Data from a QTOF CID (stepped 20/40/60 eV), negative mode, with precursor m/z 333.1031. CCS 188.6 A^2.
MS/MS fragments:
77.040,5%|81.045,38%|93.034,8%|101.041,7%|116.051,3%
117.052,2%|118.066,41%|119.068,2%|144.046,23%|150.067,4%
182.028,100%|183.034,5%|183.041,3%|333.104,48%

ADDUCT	[M-H]-
PRECURSOR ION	C15H17N4O3S-
FORMULA	C15H18N4O3S
RDBE	9
SMILES	Cc1cnn(CCNC(=O)NC2CS(=O)(=O)c3ccccc32)c1
